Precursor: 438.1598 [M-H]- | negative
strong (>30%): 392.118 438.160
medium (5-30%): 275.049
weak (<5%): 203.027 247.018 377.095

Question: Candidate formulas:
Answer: C15H28ClFN7O3P (+1.6 ppm), C22H25N5O3S (-1.7 ppm), C15H31F2NO9S (-3.8 ppm); 91 CHNOPSFCl formulas within 5 ppm
Question: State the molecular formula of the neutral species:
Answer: C22H25N5O3S
Question: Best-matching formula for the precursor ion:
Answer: C22H24N5O3S-
Question: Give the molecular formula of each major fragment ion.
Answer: 392.118 C20H18N5O2S-, 275.049 C13H11N2O3S-
Question: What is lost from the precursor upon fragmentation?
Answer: C2H6O (ethanol) to 392.118
Question: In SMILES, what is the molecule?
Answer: CCOC(=O)c1[nH]c2ccc(OC)cc2c1NC(=S)N1CCN(c2ccccn2)CC1
Question: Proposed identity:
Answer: ETHYL 5-METHOXY-3-{[4-(PYRIDIN-2-YL)PIPERAZINE-1-CARBOTHIOYL]AMINO}-1H-INDOLE-2-CARBOXYLATE
Question: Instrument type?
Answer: Orbitrap ID-X
Question: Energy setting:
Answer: 20% (normalized)
